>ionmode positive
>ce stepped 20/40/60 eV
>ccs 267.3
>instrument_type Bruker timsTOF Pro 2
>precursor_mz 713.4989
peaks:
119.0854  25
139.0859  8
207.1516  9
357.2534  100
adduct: [2M+H]+
formula: C22H32N2O2
fragments: 357.2534 C22H33N2O2+, 139.0859 C7H11N2O+, 119.0854 C9H11+
smiles: COC1(CC(=O)N2CC3(CCN(Cc4cc(C)cc(C)c4)C3)C2)CCC1
